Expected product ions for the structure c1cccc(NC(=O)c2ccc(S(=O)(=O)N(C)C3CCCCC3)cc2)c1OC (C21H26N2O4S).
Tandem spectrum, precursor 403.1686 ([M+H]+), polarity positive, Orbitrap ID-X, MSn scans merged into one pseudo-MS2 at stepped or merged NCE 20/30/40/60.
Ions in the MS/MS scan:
{51.0229, 203}|{55.0541, 162}|{65.0385, 92}|{77.0384, 241}|
{78.0006, 70}|{79.0541, 178}|{83.0853, 86}|{95.0490, 164}|
{105.0333, 764}|{106.0650, 191}|{121.0282, 102}|{134.0598, 616}|
{198.0217, 63}|{216.1383, 256}|{280.1004, 999}|{403.1685, 127}
